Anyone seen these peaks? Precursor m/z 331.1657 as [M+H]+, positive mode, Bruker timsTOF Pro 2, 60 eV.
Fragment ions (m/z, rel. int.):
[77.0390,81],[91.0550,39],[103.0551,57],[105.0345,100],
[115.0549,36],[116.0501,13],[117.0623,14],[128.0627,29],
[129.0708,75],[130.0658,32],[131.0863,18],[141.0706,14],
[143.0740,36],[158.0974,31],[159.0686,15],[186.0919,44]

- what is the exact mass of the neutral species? 330.1580
- What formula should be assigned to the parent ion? C18H23N2O4+
- Peak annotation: 186.0919 C12H12NO+, 159.0686 C10H9NO+, 158.0974 C11H12N+, 143.0740 C10H9N+, 130.0658 C9H8N+, 116.0501 C8H6N+, 77.0390 C6H5+
- Any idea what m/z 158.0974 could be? C11H12N+
- Neutral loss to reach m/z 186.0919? C6H11NO3
- Diagnostic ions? 77.0390 = phenyl
- Based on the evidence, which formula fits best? C18H22N2O4
- From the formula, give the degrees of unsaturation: 9
- Functional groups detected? carboxylic acid, amide, benzene ring
- Structure, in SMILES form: CC(C)C(NC(=O)CCCc1ncc(-c2ccccc2)o1)C(=O)O
